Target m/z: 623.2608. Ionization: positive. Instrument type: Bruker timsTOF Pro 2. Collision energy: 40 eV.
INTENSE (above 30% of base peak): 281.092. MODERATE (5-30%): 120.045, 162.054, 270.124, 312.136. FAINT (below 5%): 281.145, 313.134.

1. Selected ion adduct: [2M+H]+
2. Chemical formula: C17H17N3O3
3. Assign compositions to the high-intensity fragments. 312.136 C17H18N3O3+; 281.092 C16H13N2O3+; 120.045 C7H6NO+
4. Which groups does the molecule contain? amide, benzene ring
5. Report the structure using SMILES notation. CNC(=O)c1ccc(NC(=O)c2ccc(NC(C)=O)cc2)cc1
